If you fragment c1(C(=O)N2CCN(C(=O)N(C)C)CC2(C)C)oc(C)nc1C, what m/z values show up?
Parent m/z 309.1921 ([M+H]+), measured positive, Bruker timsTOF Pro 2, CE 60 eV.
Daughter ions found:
peak	Mass	Height
1	68.0499	193
2	72.0449	378
3	94.0652	24
4	96.0450	999
5	96.0815	35
6	98.0968	47
7	124.0399	215
8	167.0826	131
CCS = 167.8
